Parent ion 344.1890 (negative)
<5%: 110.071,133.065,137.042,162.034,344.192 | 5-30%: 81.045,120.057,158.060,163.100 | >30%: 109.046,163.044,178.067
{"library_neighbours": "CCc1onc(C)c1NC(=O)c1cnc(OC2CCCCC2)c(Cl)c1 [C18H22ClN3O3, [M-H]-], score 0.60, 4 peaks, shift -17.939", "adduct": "[M-H]-", "formula": "C18H24FN5O", "smiles": "Cc1ccc(C(C)NC(=O)N2CCC(c3nncn3C)CC2)cc1F", "name": "N-[1-(3-fluoro-4-methylphenyl)ethyl]-4-(4-methyl-4H-1,2,4-triazol-3-yl)piperidine-1-carboxamide", "instrument": "Bruker timsTOF Pro 2", "collision_energy": "40 eV", "ccs": "183.4"}
